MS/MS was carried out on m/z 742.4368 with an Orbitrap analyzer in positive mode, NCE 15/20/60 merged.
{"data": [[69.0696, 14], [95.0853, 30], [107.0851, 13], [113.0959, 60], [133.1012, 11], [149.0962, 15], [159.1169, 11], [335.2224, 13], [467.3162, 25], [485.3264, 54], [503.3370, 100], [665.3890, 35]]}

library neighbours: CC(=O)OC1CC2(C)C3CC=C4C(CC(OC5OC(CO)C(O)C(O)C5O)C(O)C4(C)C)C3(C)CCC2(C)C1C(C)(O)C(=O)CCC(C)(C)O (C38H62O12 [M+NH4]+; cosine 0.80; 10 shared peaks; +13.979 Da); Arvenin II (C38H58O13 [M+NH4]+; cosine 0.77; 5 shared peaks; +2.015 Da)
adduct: [M+NH4]+
formula: C38H60O13
smiles: OC(C)(C(=O)CCC(C)(C)OC(C)=O)C1C(O)CC2(C)C3CC=C4C(CC(O)C(OC5OC(CO)C(O)C(O)C5O)C4(C)C)C3(C)C(=O)CC12C
